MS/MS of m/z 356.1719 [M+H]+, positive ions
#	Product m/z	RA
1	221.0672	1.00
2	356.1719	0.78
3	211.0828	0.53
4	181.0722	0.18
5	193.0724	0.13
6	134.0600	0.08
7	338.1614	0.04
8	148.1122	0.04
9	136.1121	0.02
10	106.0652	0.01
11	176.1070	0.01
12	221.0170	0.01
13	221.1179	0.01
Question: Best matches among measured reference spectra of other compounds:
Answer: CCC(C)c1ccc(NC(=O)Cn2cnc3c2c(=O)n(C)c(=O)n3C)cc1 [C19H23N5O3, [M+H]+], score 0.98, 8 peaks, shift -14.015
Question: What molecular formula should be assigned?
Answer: C18H21N5O3
Question: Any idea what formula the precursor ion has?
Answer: C18H22N5O3+
Question: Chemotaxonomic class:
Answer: Imidazopyrimidines / Purines and purine derivatives
Question: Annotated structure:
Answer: Cn1c(=O)c2c(ncn2CC(=O)Nc2ccc(C(C)C)cc2)n(C)c1=O
Question: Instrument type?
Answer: Orbitrap ID-X
Question: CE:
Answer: NCE 20
